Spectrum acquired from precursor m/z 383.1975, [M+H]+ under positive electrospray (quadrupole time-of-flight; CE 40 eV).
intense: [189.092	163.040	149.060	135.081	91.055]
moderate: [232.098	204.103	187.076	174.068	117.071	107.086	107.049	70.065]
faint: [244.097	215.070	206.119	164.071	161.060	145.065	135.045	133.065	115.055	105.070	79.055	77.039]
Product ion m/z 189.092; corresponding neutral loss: C10H14N2O2. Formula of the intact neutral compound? C22H26N2O4. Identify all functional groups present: urea; benzene ring; pyrrolidine. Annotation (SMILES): CCOc1ccccc1CNC(=O)N1CCCC1c1cccc2c1OCCO2.
